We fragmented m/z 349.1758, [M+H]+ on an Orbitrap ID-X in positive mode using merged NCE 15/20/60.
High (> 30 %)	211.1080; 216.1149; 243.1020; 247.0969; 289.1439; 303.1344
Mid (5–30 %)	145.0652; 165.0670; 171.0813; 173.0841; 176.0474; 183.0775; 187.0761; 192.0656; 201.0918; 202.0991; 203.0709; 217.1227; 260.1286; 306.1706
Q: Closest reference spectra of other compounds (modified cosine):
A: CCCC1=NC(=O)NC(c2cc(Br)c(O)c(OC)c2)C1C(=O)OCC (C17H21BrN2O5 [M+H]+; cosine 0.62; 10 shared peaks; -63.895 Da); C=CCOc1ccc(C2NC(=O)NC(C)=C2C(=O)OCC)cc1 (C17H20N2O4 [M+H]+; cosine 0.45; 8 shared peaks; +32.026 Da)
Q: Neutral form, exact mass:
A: 348.1685
Q: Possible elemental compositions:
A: C18H24N2O5 (0.0 ppm), C16H26F2N2O2S (+0.6 ppm), C14H28F3O4P (+2.3 ppm), C13H27F3N2O3S (-2.7 ppm); 28 CHNOPSFCl formulas within 5 ppm
Q: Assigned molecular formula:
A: C18H24N2O5
Q: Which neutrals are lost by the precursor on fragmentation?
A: C2H6O (ethanol) to 303.1344
Q: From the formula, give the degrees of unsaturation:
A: 8
Q: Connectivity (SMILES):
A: CCCC1=C(C(=O)OCC)C(c2cccc(OC)c2OC)NC(=O)N1
